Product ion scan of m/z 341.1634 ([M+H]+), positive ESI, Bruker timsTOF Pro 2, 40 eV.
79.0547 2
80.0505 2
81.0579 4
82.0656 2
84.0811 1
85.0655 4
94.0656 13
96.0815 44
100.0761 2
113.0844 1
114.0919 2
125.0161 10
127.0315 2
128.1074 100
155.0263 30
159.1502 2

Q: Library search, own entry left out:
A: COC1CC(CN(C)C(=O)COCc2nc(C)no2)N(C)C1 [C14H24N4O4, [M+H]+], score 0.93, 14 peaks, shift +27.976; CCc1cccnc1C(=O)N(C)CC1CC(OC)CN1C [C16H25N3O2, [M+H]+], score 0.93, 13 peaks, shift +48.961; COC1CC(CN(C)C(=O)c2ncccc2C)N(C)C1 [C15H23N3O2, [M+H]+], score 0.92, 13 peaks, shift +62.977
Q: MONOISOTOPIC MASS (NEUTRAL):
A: 340.1554
Q: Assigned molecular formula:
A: C17H25ClN2O3
Q: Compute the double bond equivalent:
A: 6
Q: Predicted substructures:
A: amide; methoxy; tertiary amine; benzene ring; pyrrolidine; aryl chloride
Q: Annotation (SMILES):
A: COc1ccc(Cl)cc1CC(=O)N(C)CC1CC(OC)CN1C
